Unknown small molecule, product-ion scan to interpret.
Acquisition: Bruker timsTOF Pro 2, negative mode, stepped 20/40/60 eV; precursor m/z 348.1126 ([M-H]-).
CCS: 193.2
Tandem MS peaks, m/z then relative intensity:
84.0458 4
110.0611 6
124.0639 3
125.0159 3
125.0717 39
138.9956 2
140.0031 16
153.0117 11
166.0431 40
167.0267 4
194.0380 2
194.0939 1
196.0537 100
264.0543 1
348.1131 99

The [M-H]- assignment implies a neutral mass of 348.1126 + 1.0073 = 349.1199 Da.
There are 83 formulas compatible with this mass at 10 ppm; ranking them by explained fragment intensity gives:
C17H20ClN3O3 +1.6 ppm, 100%
C16H20N3O4P +2.1 ppm, 100%
C15H16FN5O4 +3.6 ppm, 100%
C12H21Cl2N7O +4.0 ppm, 100%
Candidates C17H20ClN3O3 and C16H20N3O4P share identical fragment coverage; final call C17H20ClN3O3 (+1.6 ppm, RDBE 9).
Fragment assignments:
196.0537 C10H11ClNO-, loss of C7H8N2O2
167.0267 C9H8ClO-, loss of C8H11N3O2
166.0431 C9H9ClN-, loss of C8H10N2O3
153.0117 C8H6ClO-, loss of C9H13N3O2
125.0717 C6H9N2O-, loss of C11H10ClNO2
110.0611 C6H8NO-, loss of C11H11ClN2O2
84.0458 C4H6NO-, loss of C13H13ClN2O2
Bond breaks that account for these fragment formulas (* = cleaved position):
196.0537 *N1CCOC(c2cccc(Cl)c2)C1
125.0717 *Nc1cc(C(C)C)on1
110.0611 *c1cc(C(C)C)on1
84.0458 *C1CN(*)CCO1
Final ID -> CC(C)c1cc(NC(=O)N2CCOC(c3cccc(Cl)c3)C2)no1 | C17H20ClN3O3
